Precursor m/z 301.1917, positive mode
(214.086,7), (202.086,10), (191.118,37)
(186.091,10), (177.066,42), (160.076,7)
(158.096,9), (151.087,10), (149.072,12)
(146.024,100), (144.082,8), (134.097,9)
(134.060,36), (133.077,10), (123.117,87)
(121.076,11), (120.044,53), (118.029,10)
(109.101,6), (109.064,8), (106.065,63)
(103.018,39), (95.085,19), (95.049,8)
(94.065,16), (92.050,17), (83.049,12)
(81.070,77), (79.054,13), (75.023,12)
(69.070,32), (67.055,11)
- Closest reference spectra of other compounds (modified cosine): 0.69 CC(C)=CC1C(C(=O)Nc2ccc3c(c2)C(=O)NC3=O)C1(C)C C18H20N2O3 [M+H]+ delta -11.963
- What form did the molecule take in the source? [M+H]+
- Formula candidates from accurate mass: C18H24N2O2 (+2.2 ppm), C17H29ClO2 (-3.9 ppm), C11H21FN8O (+7.3 ppm); 17 CHNOPSFCl formulas within 10 ppm
- Formula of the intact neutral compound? C18H24N2O2
- Precursor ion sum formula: C18H25N2O2+
- Report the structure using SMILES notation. CNC(=O)c1cccc(NC(=O)C2C(C=C(C)C)C2(C)C)c1
- Proposed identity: 3-[2,2-dimethyl-3-(2-methylprop-1-en-1-yl)cyclopropaneamido]-N-methylbenzamide
- Which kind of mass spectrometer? Bruker timsTOF Pro 2
- CE: 40 eV
- CCS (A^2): 176.9
